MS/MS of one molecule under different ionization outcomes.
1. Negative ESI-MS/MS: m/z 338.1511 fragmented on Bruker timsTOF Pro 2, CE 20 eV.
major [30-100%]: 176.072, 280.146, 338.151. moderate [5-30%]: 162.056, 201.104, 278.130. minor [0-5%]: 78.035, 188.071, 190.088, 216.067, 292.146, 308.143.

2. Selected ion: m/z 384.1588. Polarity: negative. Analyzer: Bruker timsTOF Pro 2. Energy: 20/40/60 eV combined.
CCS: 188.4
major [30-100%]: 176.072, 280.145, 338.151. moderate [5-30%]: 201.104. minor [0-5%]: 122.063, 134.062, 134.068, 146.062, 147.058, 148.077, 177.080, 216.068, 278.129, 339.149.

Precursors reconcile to 339.1584 from 338.1511 as [M-H]-, 339.1606 from 384.1588 as [M+HCOO]-.
- What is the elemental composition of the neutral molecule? C19H21N3O3
- For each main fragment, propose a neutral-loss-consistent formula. from the [M-H]- precursor, 280.146 C17H18N3O-; 278.130 C17H16N3O-; 201.104 C12H13N2O-; 176.072 C10H10NO2-; 162.056 C9H8NO2-
- What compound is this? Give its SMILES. CC(NC(=O)COc1cccc(N2CCCC2=O)c1)c1cccnc1
- State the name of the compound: 2-[3-(2-oxopyrrolidin-1-yl)phenoxy]-N-[1-(pyridin-3-yl)ethyl]acetamide
